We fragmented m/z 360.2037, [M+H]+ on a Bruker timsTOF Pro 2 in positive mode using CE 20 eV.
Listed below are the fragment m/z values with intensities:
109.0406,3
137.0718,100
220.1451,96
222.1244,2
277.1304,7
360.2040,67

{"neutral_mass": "359.1957", "precursor_ion": "C18H26N5O3+", "fragments": "220.1451 C12H18N3O+, 137.0718 C7H9N2O+", "formula": "C18H25N5O3", "rdbe": "9", "groups": "amide, piperidine, pyrazole", "smiles": "CCn1nc(C)cc1C(=O)N1CCCCC1c1nnc(C2CCCO2)o1"}
